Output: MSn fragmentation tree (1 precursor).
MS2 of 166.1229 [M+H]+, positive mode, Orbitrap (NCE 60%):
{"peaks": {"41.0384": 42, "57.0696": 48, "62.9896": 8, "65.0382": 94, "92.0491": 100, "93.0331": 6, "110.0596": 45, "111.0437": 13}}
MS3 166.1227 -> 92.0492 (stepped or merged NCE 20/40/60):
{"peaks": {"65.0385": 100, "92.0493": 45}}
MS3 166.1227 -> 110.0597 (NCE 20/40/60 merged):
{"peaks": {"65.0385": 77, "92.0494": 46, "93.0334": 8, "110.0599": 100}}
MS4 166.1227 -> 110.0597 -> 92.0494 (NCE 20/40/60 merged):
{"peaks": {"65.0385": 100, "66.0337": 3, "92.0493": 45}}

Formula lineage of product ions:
C10H16NO+ -(C4H10O)-> C6H6N+
C10H16NO+ -(C4H8)-> C6H8NO+ -(H2O)-> C6H6N+
Formula: C10H15NO
Class: Phenol ethers
Smiles: CC(C)COc1ccccc1N
Name: 2-(2-methylpropoxy)aniline
